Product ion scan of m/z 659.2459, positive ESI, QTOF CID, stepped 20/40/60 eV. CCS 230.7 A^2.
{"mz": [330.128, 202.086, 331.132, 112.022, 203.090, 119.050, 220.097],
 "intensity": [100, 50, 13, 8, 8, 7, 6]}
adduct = [2M+H]+
formula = C17H19N3O2S
fragments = 202.086 C12H12NO2+, 119.050 C8H7O+, 112.022 C5H6NS+
smiles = Cc1csc(CNC(=O)c2cccc(CN3CCCC3=O)c2)n1
